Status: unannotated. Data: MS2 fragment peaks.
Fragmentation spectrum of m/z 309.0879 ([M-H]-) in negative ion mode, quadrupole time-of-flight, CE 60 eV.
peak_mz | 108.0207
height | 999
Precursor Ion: C17H13N2O4-
Formula: C17H14N2O4
Rdbe: 12
Smiles: N#Cc1cccc(C(=O)NCCOc2ccc3c(c2)OCO3)c1
Name: N-[2-(1,3-dioxaindan-5-yloxy)ethyl]-3-cyanobenzamide
